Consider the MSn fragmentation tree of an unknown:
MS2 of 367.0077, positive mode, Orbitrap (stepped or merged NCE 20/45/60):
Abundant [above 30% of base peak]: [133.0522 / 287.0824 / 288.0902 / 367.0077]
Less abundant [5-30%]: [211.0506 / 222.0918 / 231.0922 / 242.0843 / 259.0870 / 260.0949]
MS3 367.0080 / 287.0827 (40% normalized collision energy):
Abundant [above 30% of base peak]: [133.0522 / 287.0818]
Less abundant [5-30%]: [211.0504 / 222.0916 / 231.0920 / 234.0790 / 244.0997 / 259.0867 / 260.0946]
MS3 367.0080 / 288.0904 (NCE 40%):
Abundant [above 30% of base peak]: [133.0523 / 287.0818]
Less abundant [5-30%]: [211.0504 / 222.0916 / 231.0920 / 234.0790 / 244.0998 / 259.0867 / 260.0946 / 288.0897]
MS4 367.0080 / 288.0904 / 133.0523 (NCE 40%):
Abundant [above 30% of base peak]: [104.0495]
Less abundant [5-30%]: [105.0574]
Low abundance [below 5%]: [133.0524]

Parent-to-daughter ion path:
C18H12BrN2O2+, minus BrH gives C18H11N2O2+
C18H12BrN2O2+, minus Br gives C18H12N2O2+
Precursor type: [M+H]+. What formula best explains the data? C18H11BrN2O2. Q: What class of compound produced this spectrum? Pyridines and derivatives / Phenylpyridines. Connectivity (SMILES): c1cc(O)c(-c2cc(-c3ccccc3)c(C#N)c(=O)[nH]2)cc1Br. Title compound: TCS PIM-1 1.
